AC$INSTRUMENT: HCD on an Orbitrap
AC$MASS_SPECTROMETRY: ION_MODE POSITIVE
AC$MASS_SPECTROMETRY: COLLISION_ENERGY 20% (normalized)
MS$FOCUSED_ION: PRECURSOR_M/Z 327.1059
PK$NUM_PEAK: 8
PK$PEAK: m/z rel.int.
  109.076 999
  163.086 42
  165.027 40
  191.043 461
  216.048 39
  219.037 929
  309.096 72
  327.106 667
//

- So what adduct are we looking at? [M+H]+
- Formulas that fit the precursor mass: C14H13F3N4O2 (-1.3 ppm), C11H20ClFN4O2S (+2.1 ppm), C17H20F2S2 (+3.6 ppm), C17H15FN4S (-4.7 ppm); 35 CHNOPSFCl formulas within 5 ppm
- Composition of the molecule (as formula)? C14H13F3N4O2
- Which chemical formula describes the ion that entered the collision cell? C14H14F3N4O2+
- Assign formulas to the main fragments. 309.096 C14H12F3N4O+; 219.037 C8H6F3N2O2+; 191.043 C7H6F3N2O+; 163.086 C9H11N2O+; 109.076 C6H9N2+
- SMILES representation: Cc1ccc(NC(=O)C(C)n2nc(C(F)(F)F)ccc2=O)nc1
